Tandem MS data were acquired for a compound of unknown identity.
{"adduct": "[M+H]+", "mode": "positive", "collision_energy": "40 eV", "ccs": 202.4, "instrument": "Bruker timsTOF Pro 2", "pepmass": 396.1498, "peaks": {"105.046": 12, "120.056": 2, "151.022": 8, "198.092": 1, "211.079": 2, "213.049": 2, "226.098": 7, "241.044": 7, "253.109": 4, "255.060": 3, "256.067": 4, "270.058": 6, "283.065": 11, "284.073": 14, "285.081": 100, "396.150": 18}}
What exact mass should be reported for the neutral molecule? 395.1416
The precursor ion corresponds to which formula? C20H22N5O2S+
Assign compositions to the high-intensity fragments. 285.081 C14H13N4OS+, 283.065 C14H11N4OS+, 256.067 C12H10N5S+, 253.109 C14H13N4O+, 241.044 C13H9N2OS+
What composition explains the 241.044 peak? C13H9N2OS+
Which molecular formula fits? C20H21N5O2S
In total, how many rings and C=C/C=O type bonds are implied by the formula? 13
Predicted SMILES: COc1ccc(-n2c(SC3CCCCNC3=O)nnc2-c2ccncc2)cc1
